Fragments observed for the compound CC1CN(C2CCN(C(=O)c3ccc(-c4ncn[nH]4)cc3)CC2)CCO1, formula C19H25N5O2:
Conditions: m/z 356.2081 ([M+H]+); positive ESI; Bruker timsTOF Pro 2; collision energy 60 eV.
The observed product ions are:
mass,I
89.0384,3
90.0342,12
95.0606,2
102.0338,3
104.0625,3
116.0495,2
117.0450,31
144.0561,100
172.0508,58
